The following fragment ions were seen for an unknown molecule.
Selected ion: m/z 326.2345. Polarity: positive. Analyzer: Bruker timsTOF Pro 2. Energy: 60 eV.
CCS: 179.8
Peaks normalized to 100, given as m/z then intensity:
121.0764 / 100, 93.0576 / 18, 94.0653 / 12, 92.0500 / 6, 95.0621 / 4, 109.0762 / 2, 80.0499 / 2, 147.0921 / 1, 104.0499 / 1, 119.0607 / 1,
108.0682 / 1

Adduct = [M+H]+
Formula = C19H27N5
Smiles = Cc1cc(NCC2CCCN(C3CC3)C2c2ccnn2C)ccn1
